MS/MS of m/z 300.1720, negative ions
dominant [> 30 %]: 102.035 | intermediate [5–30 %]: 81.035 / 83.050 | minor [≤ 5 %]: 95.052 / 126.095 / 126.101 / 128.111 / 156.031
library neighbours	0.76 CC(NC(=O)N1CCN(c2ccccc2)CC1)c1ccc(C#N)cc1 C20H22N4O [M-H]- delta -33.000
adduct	[M-H]-
candidate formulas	C17H23N3O2 (+0.8 ppm), C15H28NO3P (-4.7 ppm), C10H20FN9O (+5.9 ppm), C15H22F3N3 (+8.9 ppm), C13H19N9 (+9.7 ppm); 15 CHNOPSFCl formulas within 10 ppm
formula	C17H23N3O2
fragments	102.035 C7H4N-, 83.050 C5H7O-, 81.035 C5H5O-
smiles	N(C)(CC1CCCC1O)C(=O)NC(C)c1cccc(C#N)c1
instrument	Bruker timsTOF Pro 2
collision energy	60 eV
ccs	176.9
